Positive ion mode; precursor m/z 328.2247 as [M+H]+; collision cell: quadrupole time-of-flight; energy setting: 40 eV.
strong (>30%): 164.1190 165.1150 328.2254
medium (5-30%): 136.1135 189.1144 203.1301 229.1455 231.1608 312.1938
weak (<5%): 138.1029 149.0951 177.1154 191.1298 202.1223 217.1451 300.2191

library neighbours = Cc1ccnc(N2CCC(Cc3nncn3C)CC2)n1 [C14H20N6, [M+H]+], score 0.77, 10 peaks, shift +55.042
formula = C17H25N7
rdbe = 9
smiles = CC(C)c1nc2n(n1)CC(Nc1cc(N3CCCC3)ncn1)CC2
